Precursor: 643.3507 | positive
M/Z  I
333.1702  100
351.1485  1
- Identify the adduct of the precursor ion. [2M+Na]+
- What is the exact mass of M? 310.1805
- Molecular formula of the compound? C15H23FN4O2
- Instrument: Bruker timsTOF Pro 2
- Energy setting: 20 eV
- CCS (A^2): 252.6
